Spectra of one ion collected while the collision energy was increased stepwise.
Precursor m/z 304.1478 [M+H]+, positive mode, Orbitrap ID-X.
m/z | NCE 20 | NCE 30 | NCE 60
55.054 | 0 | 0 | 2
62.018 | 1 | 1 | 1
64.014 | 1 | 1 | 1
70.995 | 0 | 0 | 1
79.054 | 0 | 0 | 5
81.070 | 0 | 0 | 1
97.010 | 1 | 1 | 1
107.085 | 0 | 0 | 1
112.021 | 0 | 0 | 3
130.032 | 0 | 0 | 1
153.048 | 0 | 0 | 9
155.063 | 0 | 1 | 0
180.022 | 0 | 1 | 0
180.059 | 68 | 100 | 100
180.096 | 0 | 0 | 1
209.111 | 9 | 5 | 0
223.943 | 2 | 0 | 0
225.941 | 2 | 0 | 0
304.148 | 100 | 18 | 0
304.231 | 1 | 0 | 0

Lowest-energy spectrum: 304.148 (C16H22N3OS+) on top. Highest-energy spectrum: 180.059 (C8H10N3S+) on top.
Best-fit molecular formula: C16H21N3OS. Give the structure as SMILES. Cc1cc(C)c2sc(NC(=O)CCC3CCCC3)nc2n1.
